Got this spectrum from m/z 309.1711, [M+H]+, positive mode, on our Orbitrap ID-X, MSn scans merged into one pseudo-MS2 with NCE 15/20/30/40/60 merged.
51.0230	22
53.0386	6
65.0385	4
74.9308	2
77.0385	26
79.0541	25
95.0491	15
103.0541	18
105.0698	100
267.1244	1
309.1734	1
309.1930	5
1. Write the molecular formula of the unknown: C18H20N4O
2. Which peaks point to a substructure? 77.0385 = phenyl
3. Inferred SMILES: Cc1ccc(CNC(=O)c2cc(C(C)C)n3nccc3n2)cc1
4. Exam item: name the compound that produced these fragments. N-[(4-METHYLPHENYL)METHYL]-7-(PROPAN-2-YL)PYRAZOLO[1,5-A]PYRIMIDINE-5-CARBOXAMIDE
